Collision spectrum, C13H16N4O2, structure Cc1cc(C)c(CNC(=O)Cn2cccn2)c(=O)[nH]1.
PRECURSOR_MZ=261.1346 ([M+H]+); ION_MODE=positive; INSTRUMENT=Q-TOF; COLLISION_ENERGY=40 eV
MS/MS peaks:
80.050,25 (C5H6N+)
81.044,27 (C4H5N2+)
93.058,105 (C6H7N+)
106.065,38 (C7H8N+)
108.081,333 (C7H10N+)
124.076,26 (C7H10NO+)
136.076,999 (C8H10NO+)
CCS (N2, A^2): 157.6
